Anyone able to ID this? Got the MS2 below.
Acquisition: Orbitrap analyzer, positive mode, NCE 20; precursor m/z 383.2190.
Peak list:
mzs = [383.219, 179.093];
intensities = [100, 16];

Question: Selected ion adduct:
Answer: [M+H]+
Question: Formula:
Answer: C20H26N6O2
Question: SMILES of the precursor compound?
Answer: Cc1nnc2n1CC(NC(=O)Nc1cccc(CN3CCCCC3=O)c1)CC2
